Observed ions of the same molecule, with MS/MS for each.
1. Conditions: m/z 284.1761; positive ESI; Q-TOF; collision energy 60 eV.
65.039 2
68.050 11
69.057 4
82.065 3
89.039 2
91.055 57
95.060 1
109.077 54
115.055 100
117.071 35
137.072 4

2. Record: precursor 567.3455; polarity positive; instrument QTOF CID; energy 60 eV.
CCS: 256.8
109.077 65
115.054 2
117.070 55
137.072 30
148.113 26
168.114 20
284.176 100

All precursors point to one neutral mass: 283.1688 from 284.1761 as [M+H]+, 283.1691 from 567.3455 as [2M+H]+.
Which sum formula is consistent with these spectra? C17H21N3O
Determine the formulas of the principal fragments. from the [2M+H]+ precursor, 284.176 C17H22N3O+, 148.113 C10H14N+, 137.072 C7H9N2O+, 117.070 C9H9+, 109.077 C6H9N2+
Tentative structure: Cc1n[nH]c(C)c1CC(=O)N(C)C1Cc2ccccc2C1
